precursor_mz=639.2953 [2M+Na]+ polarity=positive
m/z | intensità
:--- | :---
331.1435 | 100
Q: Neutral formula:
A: C19H20N2O2
Q: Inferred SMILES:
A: CC(=O)Nc1cc(C(=O)N2CCc3ccccc3C2)ccc1C
Q: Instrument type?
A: Bruker timsTOF Pro 2
Q: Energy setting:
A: 60 eV
Q: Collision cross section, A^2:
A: 252.3
